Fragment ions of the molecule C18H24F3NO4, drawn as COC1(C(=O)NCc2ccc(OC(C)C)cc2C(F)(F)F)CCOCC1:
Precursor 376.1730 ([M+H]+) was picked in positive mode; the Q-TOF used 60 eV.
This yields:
strong (>30%): 175.0373 [C8H6F3O+]
medium (5-30%): 125.0403 127.0359 [C7H5F2+]
